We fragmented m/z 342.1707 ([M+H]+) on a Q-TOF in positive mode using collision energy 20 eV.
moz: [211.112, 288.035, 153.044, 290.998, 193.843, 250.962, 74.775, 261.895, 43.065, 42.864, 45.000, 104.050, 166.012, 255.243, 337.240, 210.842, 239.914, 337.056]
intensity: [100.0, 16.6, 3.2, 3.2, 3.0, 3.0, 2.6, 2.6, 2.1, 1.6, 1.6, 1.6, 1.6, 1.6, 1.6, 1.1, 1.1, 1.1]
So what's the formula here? C20H23NO4. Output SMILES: COc1ccccc1-c1ccc(C(C)NC(=O)C(C)(C)C(=O)O)cc1.
